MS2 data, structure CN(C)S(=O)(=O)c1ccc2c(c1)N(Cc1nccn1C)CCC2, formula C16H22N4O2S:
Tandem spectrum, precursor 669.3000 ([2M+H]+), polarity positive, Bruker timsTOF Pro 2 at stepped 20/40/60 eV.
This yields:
95.0604, 0.39 [C5H7N2+]
226.1348, 0.04 [C14H16N3+]
290.0960, 0.34 [C14H16N3O2S+]
335.1539, 1.00 [C16H23N4O2S+]
Collision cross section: 235.3
